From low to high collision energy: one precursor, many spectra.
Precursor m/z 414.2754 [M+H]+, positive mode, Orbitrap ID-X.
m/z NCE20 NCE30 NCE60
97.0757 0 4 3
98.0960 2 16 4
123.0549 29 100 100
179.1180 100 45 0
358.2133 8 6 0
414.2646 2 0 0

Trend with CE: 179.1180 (C10H15N2O+) dominant early, 123.0549 (C6H7N2O+) dominant late.
FRAGMENTS: 179.1180 C10H15N2O+; 123.0549 C6H7N2O+; 98.0960 C6H12N+
FORMULA: C24H35N3O3
SMILES: CCOc1ccc(C2(CNC(=O)c3c(C)nn(C(C)(C)C)c3C)CCOCC2)cc1
